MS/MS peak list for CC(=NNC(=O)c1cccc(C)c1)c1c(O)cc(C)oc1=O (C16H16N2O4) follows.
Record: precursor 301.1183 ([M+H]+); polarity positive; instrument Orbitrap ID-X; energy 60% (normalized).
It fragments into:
mz <- c(124.0388, 119.0597, 119.0488, 109.0644, 91.0538, 65.0382, 54.0335, 43.0177)
intensity <- c(35, 262, 1000, 614, 829, 75, 48, 21)
ion <- c("C6H6NO2+", "C7H7N2+", "C8H7O+", NA, "C7H7+", "C5H5+", NA, NA)
